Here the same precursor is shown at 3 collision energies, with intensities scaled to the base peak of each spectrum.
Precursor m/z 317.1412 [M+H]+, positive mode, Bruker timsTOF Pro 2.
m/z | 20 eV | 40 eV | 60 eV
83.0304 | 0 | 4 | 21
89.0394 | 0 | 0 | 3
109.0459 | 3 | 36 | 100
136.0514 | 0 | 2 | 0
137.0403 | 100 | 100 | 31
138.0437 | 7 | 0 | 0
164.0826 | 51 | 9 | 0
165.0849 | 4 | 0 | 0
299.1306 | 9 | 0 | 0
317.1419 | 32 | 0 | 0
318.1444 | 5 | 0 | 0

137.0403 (C8H6FO+) dominates at low energy and 109.0459 (C7H6F+) at high energy.
1. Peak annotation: 137.0403 C8H6FO+; 109.0459 C7H6F+
2. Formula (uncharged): C16H17FN4O2
3. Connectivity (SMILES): Cc1cc(C(=O)NC2CCN(c3cnn(C)c3)C2=O)ccc1F
4. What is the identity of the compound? 4-fluoro-3-methyl-N-[1-(1-methyl-1H-pyrazol-4-yl)-2-oxopyrrolidin-3-yl]benzamide
